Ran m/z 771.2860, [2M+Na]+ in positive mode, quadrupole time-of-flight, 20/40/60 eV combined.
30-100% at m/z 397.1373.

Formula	C19H22N2O6
